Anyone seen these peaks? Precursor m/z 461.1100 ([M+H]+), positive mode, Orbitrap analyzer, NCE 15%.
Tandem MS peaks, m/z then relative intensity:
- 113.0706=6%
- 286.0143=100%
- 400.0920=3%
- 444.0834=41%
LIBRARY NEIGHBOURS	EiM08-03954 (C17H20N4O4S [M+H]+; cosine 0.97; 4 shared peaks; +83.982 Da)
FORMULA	C18H19F3N4O5S
FRAGMENTS	444.0834 C18H17F3N3O5S+, 286.0143 C12H7F3NO2S+, 113.0706 C5H9N2O+
GROUPS	carboxylic acid; amide; urea; benzene ring; thiazole; trifluoromethyl
SMILES	Cc1nc(-c2ccc(OC(F)(F)F)cc2)sc1C(=O)NC(CCCNC(N)=O)C(=O)O
